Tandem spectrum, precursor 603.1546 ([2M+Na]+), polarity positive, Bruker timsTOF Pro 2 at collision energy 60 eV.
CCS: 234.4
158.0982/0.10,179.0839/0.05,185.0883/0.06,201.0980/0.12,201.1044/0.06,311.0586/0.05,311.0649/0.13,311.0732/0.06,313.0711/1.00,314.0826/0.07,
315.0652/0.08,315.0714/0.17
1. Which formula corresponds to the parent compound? C15H15ClN2O2
2. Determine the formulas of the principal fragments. 313.0711 C15H15ClN2NaO2+
3. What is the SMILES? c1ccc2[nH]cc(CC(=O)NC(C#C)COC)c2c1Cl
